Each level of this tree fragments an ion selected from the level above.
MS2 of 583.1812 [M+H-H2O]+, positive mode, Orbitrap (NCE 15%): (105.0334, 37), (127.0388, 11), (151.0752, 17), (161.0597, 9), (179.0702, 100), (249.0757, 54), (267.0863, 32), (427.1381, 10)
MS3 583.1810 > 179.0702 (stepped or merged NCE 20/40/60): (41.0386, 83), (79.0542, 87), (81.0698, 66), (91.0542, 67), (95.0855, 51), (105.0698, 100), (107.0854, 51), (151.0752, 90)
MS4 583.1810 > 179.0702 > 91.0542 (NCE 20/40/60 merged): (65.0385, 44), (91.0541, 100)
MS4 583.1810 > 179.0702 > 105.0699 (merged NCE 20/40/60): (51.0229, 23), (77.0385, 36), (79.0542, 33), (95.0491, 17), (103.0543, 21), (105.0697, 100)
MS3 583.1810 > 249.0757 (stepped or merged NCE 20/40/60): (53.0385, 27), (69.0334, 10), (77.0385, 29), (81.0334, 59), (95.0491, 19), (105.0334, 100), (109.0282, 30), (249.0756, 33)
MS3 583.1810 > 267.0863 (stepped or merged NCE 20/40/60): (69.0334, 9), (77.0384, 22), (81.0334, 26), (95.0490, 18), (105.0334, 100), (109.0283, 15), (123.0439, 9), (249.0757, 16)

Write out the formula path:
C30H31O12+ -(C20H20O9)-> C10H11O3+ -(C3H4O3)-> C7H7+
C30H31O12+ -(C20H20O9)-> C10H11O3+ -(C2H2O3)-> C8H9+
C30H31O12+ -(C17H18O7)-> C13H13O5+
C30H31O12+ -(C17H16O6)-> C13H15O6+
Formula: C30H32O13
Class: Lipids and lipid-like molecules / Prenol lipids
Smiles: CC12CC3(O)OC(O1)C1(COC(=O)c4ccc(O)cc4)C3CC21OC1OC(COC(=O)c2ccccc2)C(O)C(O)C1O
Name: Benzoyloxypaeoniflorin
